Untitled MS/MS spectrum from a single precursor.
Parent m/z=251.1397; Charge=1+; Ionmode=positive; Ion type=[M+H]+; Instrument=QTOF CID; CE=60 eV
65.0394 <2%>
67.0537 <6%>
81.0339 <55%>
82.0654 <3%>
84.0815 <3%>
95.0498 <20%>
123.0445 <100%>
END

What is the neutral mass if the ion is [M+H]+? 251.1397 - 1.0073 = 250.1324 Da.
The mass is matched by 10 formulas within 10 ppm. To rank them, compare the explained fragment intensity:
C13H18N2O3 +2.7 ppm, 100%
C8H19ClN6O +6.1 ppm, 59%
C7H19N6O2P +6.8 ppm, 47%
C11H15FN6 -7.2 ppm, 36%
Result: C13H18N2O3 explains the most MS/MS signal at +2.7 ppm, RDBE 6.
Peak-by-peak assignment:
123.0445 C7H7O2+, loss of C6H12N2O
95.0498 C6H7O+, loss of C7H12N2O2
81.0339 C5H5O+, loss of C8H14N2O2
67.0537 C5H7+, loss of C8H12N2O3
Substructure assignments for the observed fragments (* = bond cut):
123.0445 *C(=O)c1cc(C)oc1C
95.0498 *c1cc(C)oc1C
This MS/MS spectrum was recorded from C1(C(N)=O)CCN(C(=O)c2cc(C)oc2C)CC1, which has the formula C13H18N2O3.
